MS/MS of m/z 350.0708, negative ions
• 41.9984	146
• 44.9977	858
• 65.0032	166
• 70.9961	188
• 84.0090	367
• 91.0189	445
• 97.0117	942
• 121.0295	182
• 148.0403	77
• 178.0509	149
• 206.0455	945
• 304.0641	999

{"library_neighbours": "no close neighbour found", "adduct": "[M+HCOO]-", "neutral_mass": "305.0722", "formula": "C15H15NO4S", "fragments": "304.0641 C15H14NO4S-; 206.0455 C10H8NO4-; 97.0117 C5H5S-; 91.0189 C6H3O-; 44.9977 CHO2-", "smiles": "Cc1ccsc1C(O)CNC(=O)c1ccc2c(c1)OCO2", "instrument": "Orbitrap ID-X, MSn scans merged into one pseudo-MS2", "collision_energy": "NCE 15/20/40/60 merged"}
